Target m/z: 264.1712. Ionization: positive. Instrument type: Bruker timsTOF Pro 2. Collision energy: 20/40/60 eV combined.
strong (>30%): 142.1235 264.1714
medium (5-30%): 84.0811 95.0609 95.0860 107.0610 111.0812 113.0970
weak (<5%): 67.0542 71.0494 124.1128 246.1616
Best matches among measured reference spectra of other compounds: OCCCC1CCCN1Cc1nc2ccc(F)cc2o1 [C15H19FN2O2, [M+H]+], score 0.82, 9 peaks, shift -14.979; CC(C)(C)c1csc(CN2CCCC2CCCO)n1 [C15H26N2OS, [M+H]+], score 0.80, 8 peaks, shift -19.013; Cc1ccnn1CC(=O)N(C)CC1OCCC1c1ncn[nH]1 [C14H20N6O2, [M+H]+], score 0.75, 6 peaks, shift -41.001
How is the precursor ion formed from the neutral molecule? [M+H]+
Neutral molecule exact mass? 263.1634
Formula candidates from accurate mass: C14H21N3O2 (+2.1 ppm), C11H22FN3O3 (-2.3 ppm), C13H26ClNO2 (-4.9 ppm), C9H22ClN7 (+5.3 ppm); 7 CHNOPSFCl formulas within 10 ppm
Deduce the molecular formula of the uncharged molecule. C14H21N3O2
Write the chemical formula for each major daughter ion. 142.1235 C8H16NO+, 111.0812 C7H11O+, 95.0609 C5H7N2+
What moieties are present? amide, alcohol, tertiary amine, pyridine, pyrrolidine
Structure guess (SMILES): C(CCO)C1CCCN1CC(=O)Nc1cccnc1
